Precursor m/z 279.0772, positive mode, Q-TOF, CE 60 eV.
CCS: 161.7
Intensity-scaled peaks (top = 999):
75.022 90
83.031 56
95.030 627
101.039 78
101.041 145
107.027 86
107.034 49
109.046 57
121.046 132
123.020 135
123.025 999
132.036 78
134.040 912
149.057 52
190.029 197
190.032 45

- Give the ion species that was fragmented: [M+H]+
- Formula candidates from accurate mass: C13H11FN2O4 (-1.3 ppm), C15H15ClO3 (-3.8 ppm), C12H14F3O2P (+5.7 ppm), C12H16ClFO4 (-7.9 ppm), C9H7FN8O2 (+8.4 ppm); 41 CHNOPSFCl formulas within 10 ppm
- Which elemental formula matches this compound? C13H11FN2O4
- SMILES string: O=C(NCCC(=O)O)c1cc(-c2ccc(F)cc2)on1
